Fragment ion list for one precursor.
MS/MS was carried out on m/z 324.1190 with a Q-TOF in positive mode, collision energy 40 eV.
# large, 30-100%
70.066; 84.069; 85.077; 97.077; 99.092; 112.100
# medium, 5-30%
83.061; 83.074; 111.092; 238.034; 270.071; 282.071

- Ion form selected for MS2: [M+H]+
- Candidate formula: C15H18FN3O2S
- Functional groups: tertiary amine; nitrile; sulfonamide; benzene ring; piperazine; aryl fluoride
- Putative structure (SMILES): N#Cc1c(F)cccc1S(=O)(=O)N1CCN(C2CCC2)CC1
